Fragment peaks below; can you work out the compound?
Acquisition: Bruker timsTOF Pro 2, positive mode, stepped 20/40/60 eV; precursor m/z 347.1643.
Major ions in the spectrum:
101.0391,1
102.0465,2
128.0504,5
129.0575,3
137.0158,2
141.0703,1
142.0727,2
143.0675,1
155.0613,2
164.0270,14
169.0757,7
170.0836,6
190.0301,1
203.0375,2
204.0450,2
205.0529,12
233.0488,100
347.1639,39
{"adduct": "[M+H]+", "formula": "C18H23ClN4O", "groups": "amide; secondary amine; benzene ring; pyrrolidine; pyrazole; aryl chloride", "smiles": "CNCC1CCN(C(=O)c2ccc(-n3nc(C)c(Cl)c3C)cc2)C1", "name": "({1-[4-(4-chloro-3,5-dimethyl-1H-pyrazol-1-yl)benzoyl]pyrrolidin-3-yl}methyl)(methyl)amine"}
